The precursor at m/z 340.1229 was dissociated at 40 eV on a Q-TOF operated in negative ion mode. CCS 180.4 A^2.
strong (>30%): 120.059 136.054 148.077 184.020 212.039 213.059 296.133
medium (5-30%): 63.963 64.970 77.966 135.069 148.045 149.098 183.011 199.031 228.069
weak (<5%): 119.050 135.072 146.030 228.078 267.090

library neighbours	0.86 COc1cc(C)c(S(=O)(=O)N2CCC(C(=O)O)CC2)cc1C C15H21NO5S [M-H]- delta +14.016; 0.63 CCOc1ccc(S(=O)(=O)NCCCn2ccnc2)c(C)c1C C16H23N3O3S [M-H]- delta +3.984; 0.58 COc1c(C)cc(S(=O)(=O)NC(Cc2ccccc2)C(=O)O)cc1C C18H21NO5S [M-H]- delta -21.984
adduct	[M-H]-
candidate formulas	C16H23NO5S (+1.4 ppm), C11H18F3N5O4 (-2.7 ppm), C9H18ClF2N9O (+3.2 ppm), C16H24ClN3OS (-7.9 ppm); 54 CHNOPSFCl formulas within 10 ppm
formula	C16H23NO5S
smiles	CCOc1ccc(S(=O)(=O)N2CCC(C(=O)O)CC2)c(C)c1C
